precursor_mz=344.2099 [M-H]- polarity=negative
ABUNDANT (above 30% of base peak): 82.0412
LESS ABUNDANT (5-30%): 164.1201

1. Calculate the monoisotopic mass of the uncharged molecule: 345.2165
2. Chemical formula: C18H27N5O2
3. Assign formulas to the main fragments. 164.1201 C9H14N3-; 82.0412 C3H4N3-
4. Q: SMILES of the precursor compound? C1C(CNC(=O)Nc2ccnn2C2CCCCC2)CC(=O)N1C1CC1
5. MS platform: Bruker timsTOF Pro 2
6. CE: 40 eV
7. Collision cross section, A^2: 191.6
